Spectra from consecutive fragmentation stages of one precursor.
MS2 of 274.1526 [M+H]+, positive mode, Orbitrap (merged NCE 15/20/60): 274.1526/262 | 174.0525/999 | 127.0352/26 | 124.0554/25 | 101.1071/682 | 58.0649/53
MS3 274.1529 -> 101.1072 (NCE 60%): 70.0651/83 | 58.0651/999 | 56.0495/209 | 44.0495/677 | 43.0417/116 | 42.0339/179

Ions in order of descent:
C13H19F3N3+ -(C8H6F3N)-> C5H13N2+
{"formula": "C13H18F3N3", "smiles": "CN1CCN(Cc2ccc(N)cc2C(F)(F)F)CC1"}
